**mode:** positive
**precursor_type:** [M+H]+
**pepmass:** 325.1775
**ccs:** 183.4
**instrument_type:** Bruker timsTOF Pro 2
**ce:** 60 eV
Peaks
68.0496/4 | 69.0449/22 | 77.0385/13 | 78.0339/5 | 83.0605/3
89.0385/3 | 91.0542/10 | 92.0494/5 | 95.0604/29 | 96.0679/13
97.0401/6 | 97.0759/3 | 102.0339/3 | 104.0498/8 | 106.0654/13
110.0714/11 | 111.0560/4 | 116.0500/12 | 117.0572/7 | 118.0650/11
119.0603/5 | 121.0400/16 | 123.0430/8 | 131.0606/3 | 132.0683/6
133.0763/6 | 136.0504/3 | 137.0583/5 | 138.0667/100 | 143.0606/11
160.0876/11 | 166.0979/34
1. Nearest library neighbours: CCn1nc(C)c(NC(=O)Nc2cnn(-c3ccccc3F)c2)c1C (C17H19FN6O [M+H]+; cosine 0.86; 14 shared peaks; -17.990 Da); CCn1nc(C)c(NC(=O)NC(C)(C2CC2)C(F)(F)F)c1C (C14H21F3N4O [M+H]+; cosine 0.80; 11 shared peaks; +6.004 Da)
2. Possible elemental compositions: C9H22ClFN10 (+0.2 ppm), C14H29FN2OS2 (-1.0 ppm), C17H20N6O (+1.1 ppm), C14H21FN6O2 (-2.4 ppm); 33 CHNOPSFCl formulas within 10 ppm
3. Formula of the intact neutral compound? C17H20N6O
4. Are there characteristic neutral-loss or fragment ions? 77.0385 = phenyl
5. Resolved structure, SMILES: CCn1nc(C)c(NC(=O)Nc2ccn(-c3ccccc3)n2)c1C
